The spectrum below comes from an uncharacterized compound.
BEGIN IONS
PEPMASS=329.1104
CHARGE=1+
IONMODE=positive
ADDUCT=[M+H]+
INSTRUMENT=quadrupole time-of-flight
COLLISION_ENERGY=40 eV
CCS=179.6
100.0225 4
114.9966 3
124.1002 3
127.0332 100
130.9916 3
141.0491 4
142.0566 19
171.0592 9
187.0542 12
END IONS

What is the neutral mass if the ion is [M+H]+? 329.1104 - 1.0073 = 328.1031 Da.
Of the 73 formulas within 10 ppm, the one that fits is C13H20N4O2S2 (+1.1 ppm, RDBE 6).
Top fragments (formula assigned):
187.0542 C7H11N2O2S+, loss of C6H10N2S
171.0592 C7H11N2OS+, loss of C6H10N2OS
142.0566 C6H10N2S+, loss of C7H11N2O2S
141.0491 C6H9N2S+, loss of C7H12N2O2S
127.0332 C5H7N2S+, loss of C8H14N2O2S
124.1002 C7H12N2+, loss of C6H9N2O2S2
Each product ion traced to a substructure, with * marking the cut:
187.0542 *S(=O)(=O)c1cn(CC(C)C)cn1
142.0566 *Nc1ncc(C(C)C)s1
141.0491 *Nc1ncc(C(C)C)s1
124.1002 *c1cn(CC(C)C)cn1
Our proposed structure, CC(C)Cn1cnc(S(=O)(=O)Nc2ncc(C(C)C)s2)c1, matches the formula C13H20N4O2S2.
